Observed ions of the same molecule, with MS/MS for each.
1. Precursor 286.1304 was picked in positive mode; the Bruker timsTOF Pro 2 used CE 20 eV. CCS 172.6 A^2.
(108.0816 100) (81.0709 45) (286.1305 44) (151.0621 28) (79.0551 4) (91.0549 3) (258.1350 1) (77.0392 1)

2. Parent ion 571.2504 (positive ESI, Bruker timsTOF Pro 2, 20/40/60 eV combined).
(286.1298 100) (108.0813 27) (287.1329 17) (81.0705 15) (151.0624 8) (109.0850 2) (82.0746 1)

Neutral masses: 285.1231 from 286.1304 as [M+H]+; 285.1216 from 571.2504 as [2M+H]+.
{"formula": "C14H15N5O2", "fragments": "from the [2M+H]+ precursor, 286.1298 C14H16N5O2+, 151.0624 C6H7N4O+, 108.0813 C7H10N+, 81.0705 C6H9+", "smiles": "COc1cnc(-c2noc(C3(C#N)CCCCC3)n2)cn1"}
